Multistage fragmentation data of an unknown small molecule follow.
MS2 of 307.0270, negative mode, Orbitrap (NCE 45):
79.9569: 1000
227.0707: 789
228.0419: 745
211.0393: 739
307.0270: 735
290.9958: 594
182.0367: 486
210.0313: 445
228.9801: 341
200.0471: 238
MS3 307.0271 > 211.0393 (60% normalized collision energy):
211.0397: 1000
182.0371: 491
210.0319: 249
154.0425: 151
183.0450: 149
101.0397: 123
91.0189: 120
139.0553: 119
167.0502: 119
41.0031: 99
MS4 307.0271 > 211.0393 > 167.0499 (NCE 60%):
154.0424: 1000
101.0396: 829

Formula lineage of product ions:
C14H11O6S- -(CH4O3S)-> C13H7O3- -(CO2)-> C12H7O-
Adduct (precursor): [M-H]-. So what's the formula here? C14H12O6S. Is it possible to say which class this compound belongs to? Benzenoids > Benzene and substituted derivatives > Benzophenones. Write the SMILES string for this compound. COc1cc(O)c(C(=O)c2ccccc2)cc1S(=O)(=O)O. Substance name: Sulisobenzone.
